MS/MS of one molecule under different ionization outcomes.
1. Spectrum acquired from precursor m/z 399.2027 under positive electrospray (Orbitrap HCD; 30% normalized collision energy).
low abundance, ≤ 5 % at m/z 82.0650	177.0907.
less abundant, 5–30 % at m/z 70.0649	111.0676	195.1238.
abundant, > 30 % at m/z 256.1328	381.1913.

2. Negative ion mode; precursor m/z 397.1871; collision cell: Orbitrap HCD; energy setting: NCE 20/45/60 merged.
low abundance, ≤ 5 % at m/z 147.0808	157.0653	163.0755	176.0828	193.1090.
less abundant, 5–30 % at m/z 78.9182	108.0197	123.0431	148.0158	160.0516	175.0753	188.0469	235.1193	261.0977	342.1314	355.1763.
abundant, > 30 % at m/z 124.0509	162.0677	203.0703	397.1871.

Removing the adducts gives 398.1954 from 399.2027 as [M+H]+, 398.1944 from 397.1871 as [M-H]-.
State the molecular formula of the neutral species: C21H26N4O4. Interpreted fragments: from the [M+H]+ precursor, 381.1913 C21H25N4O3+; 256.1328 C16H18NO2+; 195.1238 C9H15N4O+; 177.0907 C11H13O2+; 70.0649 C4H8N+. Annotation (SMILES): CC(=O)Nc1cnn(C2CCN(C(=O)COc3cccc4c3OC(C)(C)C4)C2)c1.
